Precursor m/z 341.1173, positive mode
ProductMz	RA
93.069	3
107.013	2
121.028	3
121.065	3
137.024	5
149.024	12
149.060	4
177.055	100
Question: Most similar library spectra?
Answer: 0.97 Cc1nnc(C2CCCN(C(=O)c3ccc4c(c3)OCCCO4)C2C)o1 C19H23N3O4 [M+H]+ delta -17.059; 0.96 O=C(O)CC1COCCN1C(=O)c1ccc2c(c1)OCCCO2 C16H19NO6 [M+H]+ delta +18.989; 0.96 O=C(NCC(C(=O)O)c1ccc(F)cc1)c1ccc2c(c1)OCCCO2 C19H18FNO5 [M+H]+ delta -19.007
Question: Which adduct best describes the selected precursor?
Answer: [M+H]+
Question: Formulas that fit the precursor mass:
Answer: C15H26ClFOS2 (+0.8 ppm), C8H17F5N6OS (-1.3 ppm), C15H20N2O5S (+2.1 ppm), C10H21ClN6O3S (+4.7 ppm), C20H20O3S (-9.7 ppm); 83 CHNOPSFCl formulas within 10 ppm
Question: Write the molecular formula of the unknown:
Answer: C15H20N2O5S
Question: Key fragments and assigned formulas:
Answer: 177.055 C10H9O3+, 149.024 C8H5O3+, 137.024 C7H5O3+
Question: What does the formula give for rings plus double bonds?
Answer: 7
Question: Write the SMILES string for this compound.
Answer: CS(=O)(=O)N1CCN(C(=O)c2ccc3c(c2)OCCCO3)CC1
Question: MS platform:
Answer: Bruker timsTOF Pro 2
Question: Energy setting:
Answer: 40 eV
Question: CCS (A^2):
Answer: 177.0
